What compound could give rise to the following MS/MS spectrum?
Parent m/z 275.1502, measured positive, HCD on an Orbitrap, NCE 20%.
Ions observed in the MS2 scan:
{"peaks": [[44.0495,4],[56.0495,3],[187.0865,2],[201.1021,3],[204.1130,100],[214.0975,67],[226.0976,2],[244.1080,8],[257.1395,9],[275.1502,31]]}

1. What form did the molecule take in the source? [M+H]+
2. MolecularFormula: C14H18N4O2
3. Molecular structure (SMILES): CNCC(=O)Nc1c(C)n(C)n(-c2ccccc2)c1=O
